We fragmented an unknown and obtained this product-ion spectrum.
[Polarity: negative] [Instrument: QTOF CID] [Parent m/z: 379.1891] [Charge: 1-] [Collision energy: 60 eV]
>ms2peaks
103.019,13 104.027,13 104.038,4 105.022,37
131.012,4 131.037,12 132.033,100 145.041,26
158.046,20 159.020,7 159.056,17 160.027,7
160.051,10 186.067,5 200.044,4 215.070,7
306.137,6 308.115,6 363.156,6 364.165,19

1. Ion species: [M-H]-
2. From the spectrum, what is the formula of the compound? C20H24N6O2
3. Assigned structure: COc1cccc2c(C(=O)N3CCC(c4nnc5n4CCCC5)CC3)n[nH]c12
